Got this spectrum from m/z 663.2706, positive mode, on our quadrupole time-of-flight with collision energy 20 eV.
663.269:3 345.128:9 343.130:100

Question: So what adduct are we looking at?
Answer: [2M+Na]+
Question: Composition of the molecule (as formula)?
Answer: C16H21ClN4O
